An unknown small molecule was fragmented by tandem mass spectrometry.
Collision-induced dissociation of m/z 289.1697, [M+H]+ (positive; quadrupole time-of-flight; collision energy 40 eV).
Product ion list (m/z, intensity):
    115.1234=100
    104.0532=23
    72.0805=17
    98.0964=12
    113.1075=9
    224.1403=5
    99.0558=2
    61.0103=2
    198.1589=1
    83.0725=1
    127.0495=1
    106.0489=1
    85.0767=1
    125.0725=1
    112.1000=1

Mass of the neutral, [M+H]+ basis: 289.1697 - 1.0073 = 288.1624 Da
Tolerance 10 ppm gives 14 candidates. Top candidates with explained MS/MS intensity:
C12H24N4O2S +1.5 ppm, 100%
C12H21FN4O3 +9.2 ppm, 87%
C10H23F3N4S +10.0 ppm, 96%
C12H24N4O2S accounts for m/z 99.0558 as C4H7N2O+, something the runner-up C10H23F3N4S cannot do.
Going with C12H24N4O2S here - most fragments fit it, +1.5 ppm off, RDBE 3.
Working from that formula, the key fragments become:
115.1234 C6H15N2+, loss of C6H10N2O2S
113.1075 C6H13N2+, loss of C6H12N2O2S
104.0532 C4H10NS+, loss of C8H15N3O2
98.0964 C6H12N+, loss of C6H13N3O2S
72.0805 C4H10N+, loss of C8H15N3O2S
Annotated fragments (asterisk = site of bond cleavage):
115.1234 *N1CCN(C)CC1C
113.1075 *N1CCN(C)CC1C
104.0532 *NC(*)CCSC
98.0964 *CCN(C)CC(*)C
Our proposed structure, CSCCC(NC(N)=O)C(=O)N1CCN(C)CC1C, matches the formula C12H24N4O2S.
